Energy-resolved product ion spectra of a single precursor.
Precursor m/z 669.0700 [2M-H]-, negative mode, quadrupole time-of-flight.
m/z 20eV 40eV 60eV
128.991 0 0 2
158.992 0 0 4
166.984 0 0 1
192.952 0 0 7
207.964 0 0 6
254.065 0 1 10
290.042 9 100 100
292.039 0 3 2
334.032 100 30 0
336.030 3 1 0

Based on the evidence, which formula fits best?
C13H15ClFNO4S
Which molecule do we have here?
1-(2-chloro-4-fluorobenzenesulfonyl)-2-ethylpyrrolidine-3-carboxylic acid
Structure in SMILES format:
CCC1C(C(=O)O)CCN1S(=O)(=O)c1ccc(F)cc1Cl
